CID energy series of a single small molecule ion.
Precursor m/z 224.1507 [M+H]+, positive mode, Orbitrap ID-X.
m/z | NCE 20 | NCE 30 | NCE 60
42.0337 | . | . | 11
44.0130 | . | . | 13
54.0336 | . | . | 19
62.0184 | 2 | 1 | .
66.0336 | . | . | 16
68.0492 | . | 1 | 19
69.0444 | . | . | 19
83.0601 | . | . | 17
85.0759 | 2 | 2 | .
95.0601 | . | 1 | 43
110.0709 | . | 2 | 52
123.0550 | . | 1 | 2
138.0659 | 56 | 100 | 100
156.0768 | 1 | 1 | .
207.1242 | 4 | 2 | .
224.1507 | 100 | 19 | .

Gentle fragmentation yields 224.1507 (C10H18N5O+) as the main ion, while stronger fragmentation makes 138.0659 (C6H8N3O+) the main ion.
FRAGMENTS: 138.0659 C6H8N3O+; 110.0709 C5H8N3+; 95.0601 C5H7N2+; 83.0601 C4H7N2+; 69.0444 C3H5N2+; 68.0492 C4H6N+; 66.0336 C4H4N+; 54.0336 C3H4N+
FORMULA: C10H17N5O
SMILES: NC(=O)c1nn(C)cc1CN1CCC(N)C1
